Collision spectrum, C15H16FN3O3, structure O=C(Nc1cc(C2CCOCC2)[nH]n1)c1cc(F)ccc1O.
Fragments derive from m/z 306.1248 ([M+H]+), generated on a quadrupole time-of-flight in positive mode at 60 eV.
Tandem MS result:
+++ [> 30 %]: 83.0294 [C5H4F+], 96.0561 [C4H6N3+], 96.0813, 110.0720, 111.0244 [C6H4FO+], 138.1033, 139.0197 [C7H4FO2+], 150.1029 [C8H12N3+]
Collision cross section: 172.2
